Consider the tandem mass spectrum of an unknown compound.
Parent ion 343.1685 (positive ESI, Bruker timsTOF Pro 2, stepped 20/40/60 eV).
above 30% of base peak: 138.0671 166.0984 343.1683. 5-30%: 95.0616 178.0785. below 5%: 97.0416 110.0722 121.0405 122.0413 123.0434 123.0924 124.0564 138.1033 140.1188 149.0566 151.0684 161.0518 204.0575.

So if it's [M+H]+, the molecule itself is 343.1685 - 1.0073 = 342.1612 Da.
Formula: C17H19FN6O, +2.3 ppm, RDBE 11 (one of 54 candidates at 10 ppm).
Formulas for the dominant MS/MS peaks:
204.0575 C10H7FN3O+, loss of C7H13N3
178.0785 C9H9FN3+, loss of C8H11N3O
166.0984 C8H12N3O+, loss of C9H8FN3
138.0671 C6H8N3O+, loss of C11H12FN3
121.0405 C6H5N2O+, loss of C11H15FN4
Fragment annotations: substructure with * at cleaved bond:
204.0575 *C(=O)Nc1cnn(-c2ccccc2F)c1
178.0785 *Nc1cnn(-c2ccccc2F)c1
166.0984 *C(=O)Nc1c(C)nn(CC)c1C
138.0671 *C(=O)Nc1c(C)nn(*)c1C
Output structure CCn1nc(C)c(NC(=O)Nc2cnn(-c3ccccc3F)c2)c1C, formula C17H19FN6O.
